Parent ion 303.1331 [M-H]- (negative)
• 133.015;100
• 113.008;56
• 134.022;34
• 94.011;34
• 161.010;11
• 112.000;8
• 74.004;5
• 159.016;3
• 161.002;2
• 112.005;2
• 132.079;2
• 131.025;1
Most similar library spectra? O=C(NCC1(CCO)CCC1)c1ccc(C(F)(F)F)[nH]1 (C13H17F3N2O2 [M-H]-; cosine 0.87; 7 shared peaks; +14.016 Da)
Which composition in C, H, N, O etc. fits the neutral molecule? C14H19F3N2O2
Resolved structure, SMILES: CCC1(CNC(=O)c2ccc(C(F)(F)F)[nH]2)CCOCC1
MS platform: Bruker timsTOF Pro 2
CE: 60 eV
Collision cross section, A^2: 169.2
